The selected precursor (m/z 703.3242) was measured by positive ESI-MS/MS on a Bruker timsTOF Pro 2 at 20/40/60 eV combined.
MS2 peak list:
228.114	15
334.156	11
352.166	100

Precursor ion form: [2M+H]+. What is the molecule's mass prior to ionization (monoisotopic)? 351.1583. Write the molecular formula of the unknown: C20H21N3O3. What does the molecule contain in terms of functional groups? amide, benzene ring, furan, pyrazole. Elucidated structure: c1(-c2cc(NC(=O)c3occ4c3CCOC4)[nH]n2)cc(C)c(C)cc1C.
